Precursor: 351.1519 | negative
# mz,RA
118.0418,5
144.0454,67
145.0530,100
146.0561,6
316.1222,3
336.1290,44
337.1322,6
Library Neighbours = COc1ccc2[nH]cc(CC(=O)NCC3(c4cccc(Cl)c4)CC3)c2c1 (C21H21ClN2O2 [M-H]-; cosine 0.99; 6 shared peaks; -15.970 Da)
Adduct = [M-H]-
Candidate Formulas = C15H29ClN2O3S (+1.2 ppm), C21H21FN2O2 (+1.3 ppm), C11H19F3N8O2 (+2.5 ppm), C16H22ClFN6 (+3.8 ppm); 58 CHNOPSFCl formulas within 10 ppm
Formula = C21H21FN2O2
Rdbe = 12
Smiles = c1(F)ccccc1C1(CNC(=O)Cc2c[nH]c3ccc(OC)cc23)CC1
Instrument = Bruker timsTOF Pro 2
Collision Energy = 40 eV
Ccs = 180.1
